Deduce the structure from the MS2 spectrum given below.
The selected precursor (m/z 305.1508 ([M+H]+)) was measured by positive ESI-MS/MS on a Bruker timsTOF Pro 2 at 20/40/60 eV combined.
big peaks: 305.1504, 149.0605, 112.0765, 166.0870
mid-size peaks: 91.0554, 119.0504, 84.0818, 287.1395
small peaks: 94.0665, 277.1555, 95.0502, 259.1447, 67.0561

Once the [M+H]+ adduct is accounted for, M = 305.1508 - 1.0073 = 304.1435 Da.
The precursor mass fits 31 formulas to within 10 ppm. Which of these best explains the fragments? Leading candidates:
C9H20N8O2S +1.7 ppm, 99%
C16H20N2O4 +4.0 ppm, 99%
C10H21N6O3P +7.4 ppm, 99%
C9H17FN8O3 +9.1 ppm, 99%
Equal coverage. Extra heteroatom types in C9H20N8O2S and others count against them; C16H20N2O4 stands (+4.0 ppm, RDBE 8).
Product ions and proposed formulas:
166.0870 C9H12NO2+, loss of C7H9NO2
149.0605 C9H9O2+, loss of C7H12N2O2
119.0504 C8H7O+, loss of C8H14N2O3
112.0765 C6H10NO+, loss of C10H11NO3
91.0554 C7H7+, loss of C9H14N2O4; benzyl/tropylium
Answer: C16H20N2O4, O=C1CCCCC(C(=O)NCCc2ccc3c(c2)OCO3)N1
